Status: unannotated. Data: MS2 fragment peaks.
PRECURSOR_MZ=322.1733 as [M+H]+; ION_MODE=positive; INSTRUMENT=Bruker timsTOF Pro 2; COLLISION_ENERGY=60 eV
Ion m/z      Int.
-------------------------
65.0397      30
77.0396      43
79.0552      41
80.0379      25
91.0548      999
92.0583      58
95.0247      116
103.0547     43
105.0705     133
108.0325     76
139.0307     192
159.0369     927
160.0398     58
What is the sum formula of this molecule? C17H21F2N3O. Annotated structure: n1(CC(F)F)ccc(C(=O)NCC(c2ccccc2)C(C)C)n1.
